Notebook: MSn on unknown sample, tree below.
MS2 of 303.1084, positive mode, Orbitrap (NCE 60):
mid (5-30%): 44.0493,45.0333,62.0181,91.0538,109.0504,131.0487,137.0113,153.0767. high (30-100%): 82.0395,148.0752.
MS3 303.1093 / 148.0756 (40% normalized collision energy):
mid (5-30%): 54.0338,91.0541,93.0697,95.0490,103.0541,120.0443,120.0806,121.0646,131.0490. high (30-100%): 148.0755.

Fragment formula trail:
C14H15N4O4+, minus C5H5N3O3 gives C9H10NO+
ADDUCT: [M+H]+
FORMULA: C14H14N4O4
NAME: 4-[2-(2H-1,2,3-triazol-2-yl)acetyl]-2,3,4,5-tetrahydro-1,4-benzoxazepine-5-carboxylic acid
SMILES: O=C(O)C1c2ccccc2OCCN1C(=O)Cn1nccn1
